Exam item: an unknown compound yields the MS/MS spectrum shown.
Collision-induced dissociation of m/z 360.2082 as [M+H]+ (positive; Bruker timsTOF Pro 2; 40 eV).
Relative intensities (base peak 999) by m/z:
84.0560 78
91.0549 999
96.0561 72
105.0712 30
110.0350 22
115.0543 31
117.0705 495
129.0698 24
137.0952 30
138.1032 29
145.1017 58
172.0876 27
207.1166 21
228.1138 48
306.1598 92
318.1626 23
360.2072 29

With [M+H]+ as the ion type, we get M = 360.2082 - 1.0073 = 359.2009.
Mass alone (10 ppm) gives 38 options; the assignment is C23H25N3O, error +3.2 ppm, RDBE 13.
Here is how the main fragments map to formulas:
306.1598 C19H20N3O+, loss of C4H6
228.1138 C13H14N3O+, loss of C10H12
117.0705 C9H9+, loss of C14H17N3O
115.0543 C9H7+, loss of C14H19N3O
96.0561 C4H6N3+, loss of C19H20O
91.0549 C7H7+, loss of C16H19N3O; benzyl/tropylium
84.0560 C3H6N3+, loss of C20H20O
The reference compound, O=C(Nc1cnn(CC2CC2)c1)C(CCc1ccccc1)c1ccccc1, has the formula C23H25N3O.
